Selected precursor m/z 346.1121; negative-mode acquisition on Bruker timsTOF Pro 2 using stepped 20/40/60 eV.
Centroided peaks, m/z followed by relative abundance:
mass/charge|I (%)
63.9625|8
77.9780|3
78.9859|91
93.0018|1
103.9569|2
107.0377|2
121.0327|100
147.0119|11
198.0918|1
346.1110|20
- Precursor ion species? [M-H]-
- Which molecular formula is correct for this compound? C18H21NO4S
- Suggested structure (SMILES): CCCS(=O)(=O)CC(=O)Nc1ccc(Oc2ccc(C)cc2)cc1
- State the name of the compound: N-[4-(4-methylphenoxy)phenyl]-2-(propane-1-sulfonyl)acetamide
